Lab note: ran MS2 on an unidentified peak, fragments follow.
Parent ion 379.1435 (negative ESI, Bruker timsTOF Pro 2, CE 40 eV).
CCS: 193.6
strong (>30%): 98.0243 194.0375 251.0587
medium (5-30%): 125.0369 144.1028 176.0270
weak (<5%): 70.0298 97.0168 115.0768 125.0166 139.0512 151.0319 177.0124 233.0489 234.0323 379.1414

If [M-H]- is correct, the neutral compound is 379.1435 + 1.0073 = 380.1508 Da.
Taking C19H25ClN2O4 from the 107 candidates at 10 ppm (+1.3 ppm error, RDBE 8).
Main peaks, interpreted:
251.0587 C12H12ClN2O2-, loss of C7H12O2
194.0375 C10H9ClNO-, loss of C9H15NO3
176.0270 C10H7ClN-, loss of C9H17NO4
144.1028 C7H14NO2-, loss of C12H10ClNO2
98.0243 C4H4NO2-, loss of C15H20ClNO2
Compound: 2-({[2-(3-chlorophenyl)-1-methyl-5-oxopyrrolidin-3-yl]formamido}methyl)-2-ethylbutanoic acid. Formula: C19H25ClN2O4. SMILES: CCC(CC)(CNC(=O)C1CC(=O)N(C)C1c1cccc(Cl)c1)C(=O)O.
